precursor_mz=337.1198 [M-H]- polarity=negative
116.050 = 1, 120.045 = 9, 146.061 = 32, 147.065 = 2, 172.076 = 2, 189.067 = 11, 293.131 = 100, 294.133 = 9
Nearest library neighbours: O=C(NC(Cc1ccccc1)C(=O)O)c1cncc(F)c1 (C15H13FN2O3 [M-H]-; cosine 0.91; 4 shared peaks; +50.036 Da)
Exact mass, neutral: 338.1267
Formulas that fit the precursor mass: C19H18N2O4 (+1.2 ppm), C20H14N6 (-2.7 ppm), C13H20F2N2O6 (-5.5 ppm), C19H21ClF2O (+6.4 ppm), C12H23FN4O2S2 (+7.2 ppm); 70 CHNOPSFCl formulas within 10 ppm
Elemental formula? C19H18N2O4
Fragmentation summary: 293.131 C18H17N2O2-, 189.067 C10H9N2O2-, 146.061 C9H8NO-, 120.045 C7H6NO-
What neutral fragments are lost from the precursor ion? CO2 (carbon dioxide) to 293.131
Give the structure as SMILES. c1ccccc1C1CC(=O)NCCN1C(=O)c1ccc(C(=O)O)cc1
Which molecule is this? 4-(5-oxo-7-phenyl-1,4-diazepane-1-carbonyl)benzoic acid
MS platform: Bruker timsTOF Pro 2
CE: 40 eV
Collision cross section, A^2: 191.3
